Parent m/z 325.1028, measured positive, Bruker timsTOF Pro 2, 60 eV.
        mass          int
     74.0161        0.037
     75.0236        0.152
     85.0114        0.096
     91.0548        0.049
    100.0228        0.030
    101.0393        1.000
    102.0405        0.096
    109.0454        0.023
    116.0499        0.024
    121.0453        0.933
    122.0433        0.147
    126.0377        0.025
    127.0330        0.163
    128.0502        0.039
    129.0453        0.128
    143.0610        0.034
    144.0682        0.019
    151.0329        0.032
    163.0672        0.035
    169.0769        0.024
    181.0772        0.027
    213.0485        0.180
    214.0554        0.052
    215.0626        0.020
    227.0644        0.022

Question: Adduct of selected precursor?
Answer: [M+H]+
Question: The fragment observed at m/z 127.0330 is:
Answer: C5H7N2S+
Question: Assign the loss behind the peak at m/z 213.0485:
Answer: C3H9FO3
Question: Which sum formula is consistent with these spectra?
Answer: C15H17FN2O3S
Question: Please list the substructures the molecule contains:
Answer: amide, alcohol, methoxy, benzene ring, thiazole, aryl fluoride
Question: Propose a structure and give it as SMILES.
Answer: COC(C)(C(=O)Nc1nc(CCO)cs1)c1ccccc1F
Question: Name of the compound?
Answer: 2-(2-fluorophenyl)-N-[4-(2-hydroxyethyl)-1,3-thiazol-2-yl]-2-methoxypropanamide
